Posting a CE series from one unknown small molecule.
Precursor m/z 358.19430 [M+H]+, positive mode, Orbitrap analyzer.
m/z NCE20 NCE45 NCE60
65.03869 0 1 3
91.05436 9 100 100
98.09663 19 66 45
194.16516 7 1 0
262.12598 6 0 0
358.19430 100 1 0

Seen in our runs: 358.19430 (C20H28N3OS+) tops the low-energy scan, 91.05436 (C7H7+) tops the high-energy scan.
Q: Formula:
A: C20H27N3OS
Q: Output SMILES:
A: Cc1cc(C)n(CC2CCN(C(=O)CSCc3ccccc3)CC2)n1
